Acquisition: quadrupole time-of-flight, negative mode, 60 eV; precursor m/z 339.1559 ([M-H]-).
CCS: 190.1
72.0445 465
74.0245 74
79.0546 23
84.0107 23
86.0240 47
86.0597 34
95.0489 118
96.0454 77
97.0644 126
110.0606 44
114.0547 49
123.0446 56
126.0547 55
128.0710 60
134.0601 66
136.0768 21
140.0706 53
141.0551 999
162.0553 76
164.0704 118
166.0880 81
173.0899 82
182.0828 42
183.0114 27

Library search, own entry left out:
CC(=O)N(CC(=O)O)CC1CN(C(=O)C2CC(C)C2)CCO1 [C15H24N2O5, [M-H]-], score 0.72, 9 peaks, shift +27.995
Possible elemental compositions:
C16H24N2O6 (-0.8 ppm), C19H23F3O2 (-5.4 ppm), C18H26FO3P (+8.3 ppm); 45 CHNOPSFCl formulas within 10 ppm
Which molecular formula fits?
C16H24N2O6
Sum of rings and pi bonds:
6
Structural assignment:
CC(=O)N(CC(=O)O)CC1CN(C(=O)C2CC3CCC2O3)CCO1
Assigned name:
2-{N-[(4-{7-oxabicyclo[2.2.1]heptane-2-carbonyl}morpholin-2-yl)methyl]acetamido}acetic acid
